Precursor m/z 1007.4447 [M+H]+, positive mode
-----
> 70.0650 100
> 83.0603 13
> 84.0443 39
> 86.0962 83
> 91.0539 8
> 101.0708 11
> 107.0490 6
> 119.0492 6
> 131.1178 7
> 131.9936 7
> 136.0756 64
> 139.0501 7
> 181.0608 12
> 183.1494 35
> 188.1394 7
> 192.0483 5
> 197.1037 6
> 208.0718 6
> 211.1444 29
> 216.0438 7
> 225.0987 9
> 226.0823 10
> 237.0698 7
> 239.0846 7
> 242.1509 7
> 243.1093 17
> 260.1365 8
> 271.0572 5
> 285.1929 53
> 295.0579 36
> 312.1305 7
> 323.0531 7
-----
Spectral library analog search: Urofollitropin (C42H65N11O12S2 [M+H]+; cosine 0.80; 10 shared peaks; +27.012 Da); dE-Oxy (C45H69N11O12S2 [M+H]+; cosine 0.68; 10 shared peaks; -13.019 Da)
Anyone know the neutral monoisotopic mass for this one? 1006.4365
From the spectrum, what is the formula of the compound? C43H66N12O12S2
Assign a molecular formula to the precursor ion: C43H67N12O12S2+
What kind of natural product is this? Amino acids and Peptides > Oligopeptides
What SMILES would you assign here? CCC(C)C1NC(=O)C(Cc2ccc(O)cc2)NC(=O)C(N)CSSCC(C(=O)N2CCCC2C(=O)NC(CC(C)C)C(=O)NCC(N)=O)NC(=O)C(CC(N)=O)NC(=O)C(CCC(N)=O)NC1=O
Exam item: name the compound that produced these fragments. oxystin
Known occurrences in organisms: Oxystelma esculentum
Instrument: Orbitrap ID-X, MSn scans merged into one pseudo-MS2
Energy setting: stepped or merged NCE 20/30/40/60
